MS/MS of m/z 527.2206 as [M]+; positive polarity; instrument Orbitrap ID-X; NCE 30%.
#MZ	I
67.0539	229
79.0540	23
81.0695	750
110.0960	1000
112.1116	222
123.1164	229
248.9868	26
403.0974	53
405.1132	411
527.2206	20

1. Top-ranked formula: C30H37Cl2N2O2+
2. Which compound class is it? 1-benzopyrans
3. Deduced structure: CC[N+]1(CC2=CCCCCCC2)CCC(NC(=O)C2c3cc(Cl)ccc3Oc3ccc(Cl)cc32)CC1
